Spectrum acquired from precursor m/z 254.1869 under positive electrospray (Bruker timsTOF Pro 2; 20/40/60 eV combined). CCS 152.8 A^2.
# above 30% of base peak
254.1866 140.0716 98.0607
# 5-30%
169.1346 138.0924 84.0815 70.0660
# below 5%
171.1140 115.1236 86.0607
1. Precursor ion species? [M+H]+
2. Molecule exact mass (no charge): 253.1790
3. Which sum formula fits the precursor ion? C13H24N3O2+
4. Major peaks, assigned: 169.1346 C9H17N2O+; 140.0716 C7H10NO2+; 138.0924 C8H12NO+; 98.0607 C5H8NO+; 84.0815 C5H10N+; 70.0660 C4H8N+
5. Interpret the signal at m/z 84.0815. C5H10N+
6. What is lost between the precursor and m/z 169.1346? C4H7NO
7. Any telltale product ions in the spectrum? 84.0815 = tetrahydropyridinium (piperidine type); 70.0660 = pyrrolinium (proline/pyrrolidine immonium)
8. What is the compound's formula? C13H23N3O2
9. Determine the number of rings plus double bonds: 4
10. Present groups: amide, lactam, secondary amine, piperidine
11. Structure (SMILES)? CNC1CCCN(C(=O)CCN2CCCC2=O)C1
